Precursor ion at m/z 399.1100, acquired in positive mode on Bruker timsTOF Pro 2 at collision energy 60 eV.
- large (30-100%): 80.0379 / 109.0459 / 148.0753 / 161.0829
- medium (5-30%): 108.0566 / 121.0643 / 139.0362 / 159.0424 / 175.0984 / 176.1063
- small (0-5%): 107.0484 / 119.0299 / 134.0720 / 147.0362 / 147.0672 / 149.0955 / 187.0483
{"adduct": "[M+H]+", "neutral_mass": "398.1024", "precursor_ion": "C17H18F3N4O2S+", "fragments": "175.0984 C9H11N4+; 159.0424 C8H6F3+", "formula": "C17H17F3N4O2S", "rdbe": "10", "groups": "aniline nitrogen, sulfonamide, benzene ring, pyridine, trifluoromethyl", "smiles": "CC(C)c1nnc2ccc(NS(=O)(=O)c3ccc(CC(F)(F)F)cc3)cn12"}
